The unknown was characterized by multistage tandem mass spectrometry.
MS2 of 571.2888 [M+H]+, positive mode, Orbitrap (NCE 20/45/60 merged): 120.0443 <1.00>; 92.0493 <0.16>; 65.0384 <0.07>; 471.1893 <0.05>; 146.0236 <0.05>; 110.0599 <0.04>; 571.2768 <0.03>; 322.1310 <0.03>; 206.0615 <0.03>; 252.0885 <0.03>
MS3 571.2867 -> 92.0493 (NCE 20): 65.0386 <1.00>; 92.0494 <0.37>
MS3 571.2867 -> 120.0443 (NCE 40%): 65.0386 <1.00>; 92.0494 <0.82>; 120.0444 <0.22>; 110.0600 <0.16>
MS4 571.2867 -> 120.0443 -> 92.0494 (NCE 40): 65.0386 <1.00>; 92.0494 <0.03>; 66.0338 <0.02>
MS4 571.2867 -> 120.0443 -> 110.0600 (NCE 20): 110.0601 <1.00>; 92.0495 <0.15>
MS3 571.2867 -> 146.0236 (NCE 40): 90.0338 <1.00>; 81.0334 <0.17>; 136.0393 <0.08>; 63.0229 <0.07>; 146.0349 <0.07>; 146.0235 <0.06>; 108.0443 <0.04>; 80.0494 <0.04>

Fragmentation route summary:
C29H35N10O3+ -(C23H29N9O3)-> C6H6N+
C29H35N10O3+ -(C22H29N9O2)-> C7H6NO+ -(CO)-> C6H6N+
C29H35N10O3+ -(C21H31N9O)-> C8H4NO2+
FORMULA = C29H34N10O3
CLASS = Benzene and substituted derivatives / N-phenylureas
SMILES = CCn1nnc2c(N3CCOCC3)nc(-c3ccc(NC(=O)Nc4ccc(C(=O)N5CCN(C)CC5)cc4)cc3)nc21
